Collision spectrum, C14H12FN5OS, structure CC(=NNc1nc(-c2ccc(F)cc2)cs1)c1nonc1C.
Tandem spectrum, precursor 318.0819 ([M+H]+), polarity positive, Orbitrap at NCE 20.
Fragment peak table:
**intense (above 30% of base peak)** 193.023, 194.031, 318.082
**moderate (5-30%)** 126.066, 261.060, 277.056
**faint (below 5%)** 152.009, 234.050
